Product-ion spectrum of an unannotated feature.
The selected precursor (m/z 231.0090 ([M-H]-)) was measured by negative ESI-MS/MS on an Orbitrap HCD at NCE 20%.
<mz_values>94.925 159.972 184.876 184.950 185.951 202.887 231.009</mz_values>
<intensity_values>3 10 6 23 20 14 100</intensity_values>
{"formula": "C9H10Cl2N2O", "name": "diuron", "smiles": "CN(C)C(=O)Nc1ccc(Cl)c(Cl)c1"}
